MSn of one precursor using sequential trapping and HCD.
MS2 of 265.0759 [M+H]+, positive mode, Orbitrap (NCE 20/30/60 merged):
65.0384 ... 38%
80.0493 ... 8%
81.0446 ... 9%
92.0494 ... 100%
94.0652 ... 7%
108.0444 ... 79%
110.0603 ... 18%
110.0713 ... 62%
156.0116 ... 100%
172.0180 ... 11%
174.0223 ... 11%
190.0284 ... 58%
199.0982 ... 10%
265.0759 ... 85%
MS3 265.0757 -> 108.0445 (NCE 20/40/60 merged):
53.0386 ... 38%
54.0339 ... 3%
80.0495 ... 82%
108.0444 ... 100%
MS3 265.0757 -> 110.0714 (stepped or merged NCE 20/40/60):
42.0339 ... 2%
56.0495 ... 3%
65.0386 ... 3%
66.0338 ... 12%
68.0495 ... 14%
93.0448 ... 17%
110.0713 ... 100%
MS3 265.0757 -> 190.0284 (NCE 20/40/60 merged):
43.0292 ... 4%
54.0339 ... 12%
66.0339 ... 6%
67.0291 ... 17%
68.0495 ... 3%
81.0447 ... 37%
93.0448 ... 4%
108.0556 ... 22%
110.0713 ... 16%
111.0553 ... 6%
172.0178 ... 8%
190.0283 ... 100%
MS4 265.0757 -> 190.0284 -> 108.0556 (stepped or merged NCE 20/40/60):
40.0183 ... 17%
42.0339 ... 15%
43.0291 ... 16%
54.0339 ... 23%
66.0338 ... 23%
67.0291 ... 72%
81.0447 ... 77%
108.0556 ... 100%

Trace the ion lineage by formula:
C11H13N4O2S+ -(C6H5NO2S)-> C5H8N3+
Question: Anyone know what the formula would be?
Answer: C11H12N4O2S
Question: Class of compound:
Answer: Benzene and substituted derivatives / Benzenesulfonamides
Question: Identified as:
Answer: sulfamerazine
Question: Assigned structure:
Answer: Cc1ccnc(NS(=O)(=O)c2ccc(N)cc2)n1
